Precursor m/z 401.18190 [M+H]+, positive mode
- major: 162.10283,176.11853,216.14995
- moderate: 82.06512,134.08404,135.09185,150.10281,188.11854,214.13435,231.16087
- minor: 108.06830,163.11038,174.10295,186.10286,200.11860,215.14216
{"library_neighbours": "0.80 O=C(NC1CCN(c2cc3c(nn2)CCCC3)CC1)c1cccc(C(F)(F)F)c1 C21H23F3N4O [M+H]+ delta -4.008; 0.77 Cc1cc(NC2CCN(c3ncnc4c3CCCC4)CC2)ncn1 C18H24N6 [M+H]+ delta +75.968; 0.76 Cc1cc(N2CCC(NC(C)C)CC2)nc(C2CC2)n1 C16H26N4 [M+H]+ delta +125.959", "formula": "C21H25FN4OS", "rdbe": "11", "smiles": "O=C(CSc1ccc(F)cc1)NC1CCN(c2cc3c(nn2)CCCC3)CC1", "instrument": "Orbitrap ID-X", "collision_energy": "60% (normalized)"}
